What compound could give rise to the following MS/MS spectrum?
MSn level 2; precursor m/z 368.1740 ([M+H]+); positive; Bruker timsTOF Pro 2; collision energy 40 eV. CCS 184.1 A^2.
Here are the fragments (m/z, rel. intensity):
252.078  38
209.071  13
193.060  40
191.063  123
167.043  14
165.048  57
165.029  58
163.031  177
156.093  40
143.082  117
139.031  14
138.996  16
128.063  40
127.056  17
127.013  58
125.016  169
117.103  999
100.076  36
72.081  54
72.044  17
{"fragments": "191.063 C12H12Cl+, 165.048 C10H10Cl+, 163.031 C10H8Cl+, 156.093 C12H12+, 143.082 C6H11N2O2+, 125.016 C7H6Cl+, 117.103 C5H13N2O+, 72.081 C4H10N+", "formula": "C18H26ClN3O3", "rdbe": "7", "groups": "amide; urea; benzene ring; aryl chloride", "smiles": "CCNC(=O)C(C)NC(=O)NCC1(c2cccc(Cl)c2)CCOCC1"}
